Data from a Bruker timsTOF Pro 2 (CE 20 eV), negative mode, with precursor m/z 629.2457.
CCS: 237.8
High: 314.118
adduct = [2M-H]-
formula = C13H21N3O4S
fragments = 314.118 C13H20N3O4S-
smiles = CCn1cc(S(=O)(=O)NC2(CC(=O)O)CCCCC2)cn1
